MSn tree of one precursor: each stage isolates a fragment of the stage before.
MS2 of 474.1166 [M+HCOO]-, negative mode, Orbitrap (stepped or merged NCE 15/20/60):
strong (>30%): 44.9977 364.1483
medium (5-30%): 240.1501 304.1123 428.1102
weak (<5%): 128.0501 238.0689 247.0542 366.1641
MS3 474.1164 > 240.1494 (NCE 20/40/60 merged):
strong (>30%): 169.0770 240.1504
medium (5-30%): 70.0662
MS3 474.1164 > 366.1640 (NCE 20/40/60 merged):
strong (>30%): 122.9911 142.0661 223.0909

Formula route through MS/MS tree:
C22H24N3O5S2- -(C7H6O5S2)-> C15H18N3-
C22H24N3O5S2- -(CO4S)-> C21H24N3OS-
What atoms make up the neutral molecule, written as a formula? C21H23N3O3S2. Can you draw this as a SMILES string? CC1=C(c2ccccc2)S(=O)(=O)N=C1N1CCCN(C(=O)Cc2cccs2)CC1. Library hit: 1-[4-(4-METHYL-1,1-DIOXIDO-5-PHENYL-3-ISOTHIAZOLYL)-1,4-DIAZEPAN-1-YL]-2-(2-THIENYL)ETHANONE.
